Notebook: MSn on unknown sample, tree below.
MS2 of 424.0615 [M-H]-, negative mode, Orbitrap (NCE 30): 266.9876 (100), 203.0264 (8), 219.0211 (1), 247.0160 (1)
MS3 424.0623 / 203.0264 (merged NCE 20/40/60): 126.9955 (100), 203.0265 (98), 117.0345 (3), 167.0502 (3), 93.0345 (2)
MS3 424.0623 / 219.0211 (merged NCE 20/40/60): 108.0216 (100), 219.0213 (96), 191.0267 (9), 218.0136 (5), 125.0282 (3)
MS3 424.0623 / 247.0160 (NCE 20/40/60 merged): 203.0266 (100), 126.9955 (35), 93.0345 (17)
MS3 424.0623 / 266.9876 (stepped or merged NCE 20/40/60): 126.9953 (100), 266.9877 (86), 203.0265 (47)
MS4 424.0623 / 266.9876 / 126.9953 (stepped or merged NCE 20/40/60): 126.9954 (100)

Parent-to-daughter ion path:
C19H19ClNO6S-, minus C7H11NO5S gives C12H8ClO-
C19H19ClNO6S-, minus C7H11NO3 gives C12H8ClO3S-, minus C6H4O2S gives C6H4ClO-
1. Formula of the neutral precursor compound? C19H20ClNO6S
2. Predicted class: Benzene and substituted derivatives / Diphenylethers
3. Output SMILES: C1COCCC1(CS(=O)(=O)c1ccc(Oc2ccc(Cl)cc2)cc1)C(=O)NO
